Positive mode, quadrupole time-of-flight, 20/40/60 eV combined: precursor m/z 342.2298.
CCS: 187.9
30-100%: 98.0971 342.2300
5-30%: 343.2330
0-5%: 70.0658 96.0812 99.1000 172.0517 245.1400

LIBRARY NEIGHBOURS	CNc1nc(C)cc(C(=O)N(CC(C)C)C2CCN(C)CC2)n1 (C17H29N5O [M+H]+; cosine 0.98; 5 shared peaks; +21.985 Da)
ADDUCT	[M+H]+
FORMULA	C19H27N5O
SMILES	CC(C)CN(C(=O)c1ncn(-c2ccccc2)n1)C1CCN(C)CC1
